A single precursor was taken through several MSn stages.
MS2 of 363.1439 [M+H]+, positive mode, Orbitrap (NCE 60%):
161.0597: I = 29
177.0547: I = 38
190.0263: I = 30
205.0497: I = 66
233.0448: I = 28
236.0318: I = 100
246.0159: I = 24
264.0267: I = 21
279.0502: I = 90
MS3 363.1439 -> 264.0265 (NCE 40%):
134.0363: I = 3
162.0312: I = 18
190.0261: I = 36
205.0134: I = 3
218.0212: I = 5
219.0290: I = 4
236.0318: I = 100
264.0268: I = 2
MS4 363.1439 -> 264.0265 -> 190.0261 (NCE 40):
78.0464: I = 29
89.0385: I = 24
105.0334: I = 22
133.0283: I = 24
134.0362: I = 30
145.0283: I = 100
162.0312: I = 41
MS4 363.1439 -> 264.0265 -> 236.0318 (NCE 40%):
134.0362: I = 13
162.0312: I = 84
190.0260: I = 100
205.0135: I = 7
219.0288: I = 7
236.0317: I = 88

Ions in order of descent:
C19H23O7+ -(C7H15)-> C12H8O7+ -(C2H2O3)-> C10H6O4+
C19H23O7+ -(C7H15)-> C12H8O7+ -(CO)-> C11H8O6+
Predicted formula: C19H22O7. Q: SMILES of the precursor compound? C(C)CCCCOC(=O)c1cc(=O)c(O)c2c(O)c(O)c(OC)cc2c1. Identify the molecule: CU-CPT22.
